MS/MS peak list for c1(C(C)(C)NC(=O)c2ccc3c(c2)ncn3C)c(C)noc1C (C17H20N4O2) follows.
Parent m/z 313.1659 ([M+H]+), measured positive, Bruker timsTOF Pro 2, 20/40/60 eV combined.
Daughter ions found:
Tall:
176.083 [C9H10N3O+], 313.167 [C17H21N4O2+]
Medium:
92.050 [C6H6N+], 131.061 [C8H7N2+], 133.077 [C8H9N2+], 138.092 [C8H12NO+], 159.057 [C9H7N2O+]
Short:
96.082 [C6H10N+], 158.072 [C9H8N3+]
Ion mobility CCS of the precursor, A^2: 183.9
